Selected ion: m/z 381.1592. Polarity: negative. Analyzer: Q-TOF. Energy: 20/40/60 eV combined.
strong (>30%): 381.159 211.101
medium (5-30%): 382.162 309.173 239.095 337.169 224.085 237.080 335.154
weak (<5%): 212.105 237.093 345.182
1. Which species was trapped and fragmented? [M-H]-
2. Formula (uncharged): C19H27ClN2O4
3. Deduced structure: CCC(C)N(CC(=O)O)C(=O)c1cc(NC(=O)CC(C)(C)C)ccc1Cl
